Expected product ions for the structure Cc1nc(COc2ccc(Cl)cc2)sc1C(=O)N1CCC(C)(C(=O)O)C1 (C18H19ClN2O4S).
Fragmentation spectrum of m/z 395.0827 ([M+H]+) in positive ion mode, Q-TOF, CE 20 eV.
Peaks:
#mass,relative abundance
112.022,2
128.071,2
239.085,3
266.004,15
267.081,86
268.088,71
395.084,100
CCS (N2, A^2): 195.9
